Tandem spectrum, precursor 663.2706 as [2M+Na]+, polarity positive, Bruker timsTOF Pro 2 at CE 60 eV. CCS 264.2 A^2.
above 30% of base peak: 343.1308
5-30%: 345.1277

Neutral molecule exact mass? 320.1404. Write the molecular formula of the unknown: C16H21ClN4O. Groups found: amide; benzene ring; aryl chloride. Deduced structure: c1cccc(N(CC)C(=O)c2cn(CCC(C)C)nn2)c1Cl.
